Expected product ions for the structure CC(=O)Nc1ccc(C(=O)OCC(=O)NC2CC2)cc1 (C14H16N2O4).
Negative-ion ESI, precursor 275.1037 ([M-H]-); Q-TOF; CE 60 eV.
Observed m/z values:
90.036 4
91.043 30
92.050 20
118.030 100
133.053 31
